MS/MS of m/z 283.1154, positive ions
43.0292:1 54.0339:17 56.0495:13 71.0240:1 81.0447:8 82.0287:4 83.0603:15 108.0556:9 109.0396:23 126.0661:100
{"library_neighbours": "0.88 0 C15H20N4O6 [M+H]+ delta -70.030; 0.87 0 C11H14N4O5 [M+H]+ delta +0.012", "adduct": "[M+H]+", "candidate_formulas": "C12H17F3O4 (+0.8 ppm), C10H14N6O4 (+1.7 ppm), C11H10N10 (-3.1 ppm), C13H13F3N4 (-3.9 ppm), C9H19ClN4O4 (-4.8 ppm); 12 CHNOPSFCl formulas within 5 ppm", "formula": "C10H14N6O4", "fragments": "126.0661 C5H8N3O+, 109.0396 C5H5N2O+, 83.0603 C4H7N2+", "smiles": "Cc1cn(C2OC(CO)C(N=[N+]=[N-])C2O)c(=O)nc1N", "instrument": "Orbitrap ID-X, MSn scans merged into one pseudo-MS2", "collision_energy": "stepped or merged NCE 15/20/40/60"}
